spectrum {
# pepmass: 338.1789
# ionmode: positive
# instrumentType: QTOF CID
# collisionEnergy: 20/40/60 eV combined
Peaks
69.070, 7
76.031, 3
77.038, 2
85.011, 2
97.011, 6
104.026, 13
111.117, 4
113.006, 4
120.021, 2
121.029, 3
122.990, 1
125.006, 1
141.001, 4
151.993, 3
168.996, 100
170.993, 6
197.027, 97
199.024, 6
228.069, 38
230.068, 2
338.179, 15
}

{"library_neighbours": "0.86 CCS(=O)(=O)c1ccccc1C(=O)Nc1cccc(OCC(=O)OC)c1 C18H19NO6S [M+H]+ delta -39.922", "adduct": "[M+H]+", "neutral_mass": "337.1712", "candidate_formulas": "C11H27N7OS2 (-0.7 ppm), C18H27NO3S (+1.4 ppm), C15H28FNO4S (-2.0 ppm), C18H24FNO4 (+8.0 ppm), C14H23N7OS (+9.3 ppm); 30 CHNOPSFCl formulas within 10 ppm", "formula": "C18H27NO3S", "smiles": "CCS(=O)(=O)c1ccccc1C(=O)N(C)C(C)C1CCCCC1", "name": "N-(1-cyclohexylethyl)-2-(ethanesulfonyl)-N-methylbenzamide"}
